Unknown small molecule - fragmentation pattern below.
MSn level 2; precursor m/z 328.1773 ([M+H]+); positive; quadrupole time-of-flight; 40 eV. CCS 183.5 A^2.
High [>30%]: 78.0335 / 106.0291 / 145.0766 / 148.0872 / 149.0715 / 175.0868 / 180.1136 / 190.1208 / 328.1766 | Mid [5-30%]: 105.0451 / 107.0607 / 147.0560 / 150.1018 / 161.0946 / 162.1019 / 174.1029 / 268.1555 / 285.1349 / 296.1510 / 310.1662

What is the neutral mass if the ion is [M+H]+? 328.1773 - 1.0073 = 327.1700 Da.
Mass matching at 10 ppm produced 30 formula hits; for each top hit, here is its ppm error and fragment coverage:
C17H21N5O2 +1.5 ppm, 100%
C14H22FN5O3 -2.0 ppm, 100%
C15H26N3O3P -3.5 ppm, 100%
Coverage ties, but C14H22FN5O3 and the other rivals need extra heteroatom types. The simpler C17H21N5O2 is right (+1.5 ppm; RDBE 10).
Subformula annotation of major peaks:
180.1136 C9H14N3O+, loss of C8H8N2O
175.0868 C10H11N2O+, loss of C7H11N3O
149.0715 C8H9N2O+, loss of C9H13N3O
148.0872 C8H10N3+, loss of C9H12N2O2
145.0766 C9H9N2+, loss of C8H13N3O2
106.0291 C6H4NO+, loss of C11H18N4O
78.0335 C5H4N+, loss of C12H18N4O2
So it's COCc1nc(C)cc(N2CCN(C(=O)c3ccccn3)CC2)n1, which fits C17H21N5O2.
